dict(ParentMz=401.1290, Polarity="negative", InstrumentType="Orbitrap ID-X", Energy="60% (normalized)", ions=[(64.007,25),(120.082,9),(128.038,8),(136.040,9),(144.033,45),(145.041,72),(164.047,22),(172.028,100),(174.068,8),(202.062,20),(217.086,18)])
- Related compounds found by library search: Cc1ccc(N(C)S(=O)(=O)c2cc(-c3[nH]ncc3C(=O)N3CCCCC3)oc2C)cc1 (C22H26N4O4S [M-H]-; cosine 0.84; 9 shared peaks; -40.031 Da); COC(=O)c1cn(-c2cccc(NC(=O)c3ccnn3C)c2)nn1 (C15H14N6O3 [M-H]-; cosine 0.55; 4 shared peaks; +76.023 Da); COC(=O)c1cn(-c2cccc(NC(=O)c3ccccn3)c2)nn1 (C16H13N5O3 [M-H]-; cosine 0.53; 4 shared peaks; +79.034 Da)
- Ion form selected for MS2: [M-H]-
- Neutral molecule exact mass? 402.1362
- Provide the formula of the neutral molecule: C19H22N4O4S
- Give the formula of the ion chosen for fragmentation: C19H21N4O4S-
- In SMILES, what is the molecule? CCN(c1ccccc1)S(=O)(=O)c1cc(-c2[nH]ncc2C(=O)N(C)C)oc1C
- What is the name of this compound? 5-{4-[ETHYL(PHENYL)SULFAMOYL]-5-METHYLFURAN-2-YL}-N,N-DIMETHYL-1H-PYRAZOLE-4-CARBOXAMIDE
